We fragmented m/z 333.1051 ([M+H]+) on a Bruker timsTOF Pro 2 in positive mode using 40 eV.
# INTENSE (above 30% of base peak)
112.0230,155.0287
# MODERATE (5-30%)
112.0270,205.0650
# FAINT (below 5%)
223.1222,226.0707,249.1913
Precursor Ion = C12H21N4O3S2+
Formula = C12H20N4O3S2
Groups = sulfonamide; urea; piperazine; thiazole
Smiles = CCS(=O)(=O)N1CCN(C(=O)NCc2nc(C)cs2)CC1
